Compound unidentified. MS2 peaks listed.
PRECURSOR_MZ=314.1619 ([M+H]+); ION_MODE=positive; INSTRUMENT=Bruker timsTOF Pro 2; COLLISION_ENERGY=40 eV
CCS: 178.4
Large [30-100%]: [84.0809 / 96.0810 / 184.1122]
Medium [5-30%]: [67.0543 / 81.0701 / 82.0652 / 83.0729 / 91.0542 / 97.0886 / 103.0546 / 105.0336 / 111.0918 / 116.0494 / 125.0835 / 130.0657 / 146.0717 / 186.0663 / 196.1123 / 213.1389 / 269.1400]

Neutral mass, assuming [M+H]+: 314.1619 - 1.0073 = 313.1546 Da.
10 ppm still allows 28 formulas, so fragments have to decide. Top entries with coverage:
C13H20FN5O3 -1.3 ppm, 89%
C16H19N5O2 +2.4 ppm, 100%
C14H24N3O3P -2.9 ppm, 85%
C11H17F2N9 -9.2 ppm, 86%
Highest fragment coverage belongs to C16H19N5O2, which deviates by +2.4 ppm and has RDBE 10.
Can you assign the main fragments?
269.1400 C15H17N4O+, loss of formamide (or NH3 + CO) (CH3NO)
186.0663 C10H8N3O+, loss of C6H12N2O
146.0717 C8H8N3+, loss of C8H12N2O2
97.0886 C6H11N+, loss of C10H9N4O2
96.0810 C6H10N+, loss of C10H10N4O2
84.0809 C5H10N+, loss of C11H10N4O2
83.0729 C5H9N+, loss of C11H11N4O2
82.0652 C5H8N+, loss of C11H12N4O2
81.0701 C6H9+, loss of C10H11N5O2
Pieces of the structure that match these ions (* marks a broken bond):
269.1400 *C1(NC(=O)Cn2cc(-c3ccccc3)nn2)CCCC1
186.0663 *C(=O)Cn1cc(-c2ccccc2)nn1
146.0717 *n1cc(-c2ccccc2)nn1
84.0809 *NC1(*)CCCC1
Everything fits NC(=O)C1(NC(=O)Cn2cc(-c3ccccc3)nn2)CCCC1, a C16H19N5O2 molecule.
